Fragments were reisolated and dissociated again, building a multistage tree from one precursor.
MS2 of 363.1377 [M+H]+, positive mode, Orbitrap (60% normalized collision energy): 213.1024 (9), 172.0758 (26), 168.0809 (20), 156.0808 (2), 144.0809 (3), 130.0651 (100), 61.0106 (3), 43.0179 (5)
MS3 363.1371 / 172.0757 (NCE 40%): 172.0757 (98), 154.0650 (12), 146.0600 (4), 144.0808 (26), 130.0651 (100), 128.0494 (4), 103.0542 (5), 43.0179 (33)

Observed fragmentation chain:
C18H23N2O4S+, minus C7H13NO3S gives C11H10NO+
What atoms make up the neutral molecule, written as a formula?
C18H22N2O4S
Ontology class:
Amino acids, peptides, and analogues
Which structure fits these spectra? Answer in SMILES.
COC(=O)C(CCSC)NC(=O)Cn1cc(C(C)=O)c2ccccc21
